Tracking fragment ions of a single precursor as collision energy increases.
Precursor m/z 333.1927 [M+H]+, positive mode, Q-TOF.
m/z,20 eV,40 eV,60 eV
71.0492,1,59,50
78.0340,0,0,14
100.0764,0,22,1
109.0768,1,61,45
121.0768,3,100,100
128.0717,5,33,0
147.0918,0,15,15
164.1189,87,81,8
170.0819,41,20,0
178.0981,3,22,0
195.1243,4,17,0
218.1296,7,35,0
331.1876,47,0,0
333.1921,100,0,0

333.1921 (C17H25N4O3+) dominates at low energy and 121.0768 (C7H9N2+) at high energy.
1. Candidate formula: C17H24N4O3
2. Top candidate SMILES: O=C(NCCC(=O)N1CCN(c2ccccn2)CC1)C1CCCO1
